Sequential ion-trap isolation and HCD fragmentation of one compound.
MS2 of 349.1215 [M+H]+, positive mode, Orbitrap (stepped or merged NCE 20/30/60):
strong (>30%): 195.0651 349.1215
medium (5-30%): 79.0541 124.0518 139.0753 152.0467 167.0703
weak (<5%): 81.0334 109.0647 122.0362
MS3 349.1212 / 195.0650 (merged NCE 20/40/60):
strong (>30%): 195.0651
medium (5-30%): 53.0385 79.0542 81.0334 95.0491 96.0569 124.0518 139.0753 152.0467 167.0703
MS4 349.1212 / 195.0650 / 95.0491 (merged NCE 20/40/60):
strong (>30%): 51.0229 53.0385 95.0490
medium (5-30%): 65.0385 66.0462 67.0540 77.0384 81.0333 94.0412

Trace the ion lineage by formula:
C17H21N2O4S+, minus C7H10N2S gives C10H11O4+
Q: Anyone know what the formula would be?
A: C17H20N2O4S
Q: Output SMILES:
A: COc1cc(C(=O)Nc2nc3c(s2)CCCC3)cc(OC)c1OC
Q: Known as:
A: 3,4,5-trimethoxy-N-(4,5,6,7-tetrahydro-1,3-benzothiazol-2-yl)benzamide
